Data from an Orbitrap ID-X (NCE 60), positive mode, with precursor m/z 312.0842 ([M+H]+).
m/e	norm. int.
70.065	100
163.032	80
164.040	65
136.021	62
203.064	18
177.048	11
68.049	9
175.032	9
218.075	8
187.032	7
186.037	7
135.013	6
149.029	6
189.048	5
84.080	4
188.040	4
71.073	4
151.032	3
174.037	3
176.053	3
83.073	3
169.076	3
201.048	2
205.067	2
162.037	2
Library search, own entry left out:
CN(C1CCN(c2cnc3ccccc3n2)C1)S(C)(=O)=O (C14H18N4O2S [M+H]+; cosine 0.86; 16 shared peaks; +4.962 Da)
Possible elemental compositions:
C13H17N3O2S2 (+2.3 ppm), C10H10FN7O4 (-2.9 ppm), C10H16ClF2N5S (-4.4 ppm); 32 CHNOPSFCl formulas within 5 ppm
Which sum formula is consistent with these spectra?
C13H17N3O2S2
Peak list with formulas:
203.064 C11H11N2S+, 164.040 C8H8N2S+, 163.032 C8H7N2S+, 136.021 C7H6NS+, 70.065 C4H8N+
m/z 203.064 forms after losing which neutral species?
C2H7NO2S
Enter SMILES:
CN(C1CCN(c2nc3ccccc3s2)C1)S(C)(=O)=O
